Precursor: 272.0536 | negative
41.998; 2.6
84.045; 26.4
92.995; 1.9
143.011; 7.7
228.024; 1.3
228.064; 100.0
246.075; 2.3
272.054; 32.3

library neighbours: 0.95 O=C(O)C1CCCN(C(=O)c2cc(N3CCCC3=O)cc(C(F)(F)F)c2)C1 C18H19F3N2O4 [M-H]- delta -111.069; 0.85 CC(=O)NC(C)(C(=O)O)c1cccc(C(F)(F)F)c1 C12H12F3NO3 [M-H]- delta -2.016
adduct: [M-H]-
candidate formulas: C8H9F2N7S (+0.2 ppm), C12H10F3NO3 (-1.5 ppm), C6H11F3N5O2P (+2.3 ppm); 17 CHNOPSFCl formulas within 5 ppm
formula: C12H10F3NO3
diagnostic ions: 41.998 = cyanate
rdbe: 7
smiles: O=C(O)c1cc(N2CCCC2=O)cc(C(F)(F)F)c1
instrument: Orbitrap ID-X
collision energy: NCE 20/30/60 merged
